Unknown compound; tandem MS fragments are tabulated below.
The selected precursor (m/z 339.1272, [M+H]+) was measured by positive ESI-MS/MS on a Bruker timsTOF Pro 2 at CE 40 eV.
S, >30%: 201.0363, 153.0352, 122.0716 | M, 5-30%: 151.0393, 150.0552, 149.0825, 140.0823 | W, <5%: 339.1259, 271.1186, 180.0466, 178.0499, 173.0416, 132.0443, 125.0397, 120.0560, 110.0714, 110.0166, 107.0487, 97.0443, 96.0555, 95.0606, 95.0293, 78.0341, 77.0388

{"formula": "C15H16F2N4O3", "smiles": "COc1ccc(C(=O)NC2CCc3ncnn3C2)c(OC(F)F)c1"}
